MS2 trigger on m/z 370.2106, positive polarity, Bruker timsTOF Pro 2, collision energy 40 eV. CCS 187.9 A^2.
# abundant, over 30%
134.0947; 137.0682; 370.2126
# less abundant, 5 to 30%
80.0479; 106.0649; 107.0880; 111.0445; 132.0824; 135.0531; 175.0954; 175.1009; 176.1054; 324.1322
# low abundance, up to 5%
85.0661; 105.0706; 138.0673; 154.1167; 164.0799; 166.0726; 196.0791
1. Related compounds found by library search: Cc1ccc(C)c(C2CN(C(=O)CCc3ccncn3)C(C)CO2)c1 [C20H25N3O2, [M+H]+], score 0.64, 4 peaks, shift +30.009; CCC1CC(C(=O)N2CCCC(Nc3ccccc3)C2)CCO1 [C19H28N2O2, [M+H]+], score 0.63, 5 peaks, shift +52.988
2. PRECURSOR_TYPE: [M+Na]+
3. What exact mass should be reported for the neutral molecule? 347.2209
4. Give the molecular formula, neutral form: C19H29N3O3
5. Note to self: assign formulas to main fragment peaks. 176.1054 C9H15NNaO+, 175.1009 C11H13NO+, 137.0682 C5H10N2NaO+, 135.0531 C5H8N2NaO+, 132.0824 C9H10N+, 111.0445 C6H7O2+, 107.0880 C8H11+, 80.0479 C3H7NNa+
6. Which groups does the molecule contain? amide, urea, benzene ring, pyrrolidine
7. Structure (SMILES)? CC(CCc1ccc(OC(C)C)cc1)NC(=O)N1CCC(C(N)=O)C1
8. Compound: N1-{4-[4-(propan-2-yloxy)phenyl]butan-2-yl}pyrrolidine-1,3-dicarboxamide
